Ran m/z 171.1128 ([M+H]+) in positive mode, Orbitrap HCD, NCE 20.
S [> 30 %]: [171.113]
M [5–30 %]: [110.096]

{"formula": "C8H14N2O2", "smiles": "C1CC2CCN1CC2(N)C(=O)O"}
